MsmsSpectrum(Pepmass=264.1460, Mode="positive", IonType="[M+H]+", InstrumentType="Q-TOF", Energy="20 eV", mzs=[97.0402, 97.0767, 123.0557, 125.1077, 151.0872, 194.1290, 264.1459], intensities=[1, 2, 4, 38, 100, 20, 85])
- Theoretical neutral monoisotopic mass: 263.1382
- Possible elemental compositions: C12H17N5O2 (+1.9 ppm), C9H18FN5O3 (-2.4 ppm), C10H22N3O3P (-4.4 ppm), C7H17F4N5O (+6.8 ppm); 8 CHNOPSFCl formulas within 10 ppm
- Formula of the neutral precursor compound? C12H17N5O2
- How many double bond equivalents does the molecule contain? 7
- SMILES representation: CCn1nc(C)c(C(=O)NC(C)c2ncon2)c1C
